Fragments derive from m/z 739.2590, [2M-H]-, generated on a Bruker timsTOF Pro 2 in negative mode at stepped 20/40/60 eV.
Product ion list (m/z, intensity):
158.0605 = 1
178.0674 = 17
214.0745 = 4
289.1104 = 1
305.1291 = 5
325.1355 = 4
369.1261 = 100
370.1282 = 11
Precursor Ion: C40H37F2N4O8-
Formula: C20H19FN2O4
Groups: carboxylic acid; amide; lactam; benzene ring; aryl fluoride
Smiles: O=C(NC(Cc1ccccc1)C(=O)O)c1cc(N2CCCC2=O)ccc1F
